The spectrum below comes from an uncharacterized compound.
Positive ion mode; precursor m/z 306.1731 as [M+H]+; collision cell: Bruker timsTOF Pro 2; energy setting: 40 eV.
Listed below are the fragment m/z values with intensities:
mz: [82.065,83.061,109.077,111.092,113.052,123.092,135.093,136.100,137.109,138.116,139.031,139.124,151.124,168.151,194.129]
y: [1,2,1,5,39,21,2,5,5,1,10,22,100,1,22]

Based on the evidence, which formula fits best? C15H20FN5O
Count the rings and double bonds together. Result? 8
Please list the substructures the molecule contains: urea, pyridine, pyrazole, aryl fluoride
Structural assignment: CCc1nn(C)c(CC)c1CNC(=O)Nc1ccncc1F
